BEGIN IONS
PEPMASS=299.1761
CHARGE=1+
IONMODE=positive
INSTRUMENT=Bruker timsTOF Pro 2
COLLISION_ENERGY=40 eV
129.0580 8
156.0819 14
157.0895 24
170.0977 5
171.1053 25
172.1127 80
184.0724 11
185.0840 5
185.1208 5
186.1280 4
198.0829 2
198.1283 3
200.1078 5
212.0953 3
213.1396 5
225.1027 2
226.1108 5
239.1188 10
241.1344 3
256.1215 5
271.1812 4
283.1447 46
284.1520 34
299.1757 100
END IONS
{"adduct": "[M+H]+", "neutral_mass": "298.1681", "precursor_ion": "C18H23N2O2+", "formula": "C18H22N2O2", "rdbe": "9", "groups": "amide; benzene ring; pyridine; morpholine", "smiles": "CC1CN(C(=O)c2cc(C(C)C)nc3ccccc23)CCO1", "name": "4-(2-methylmorpholine-4-carbonyl)-2-(propan-2-yl)quinoline"}
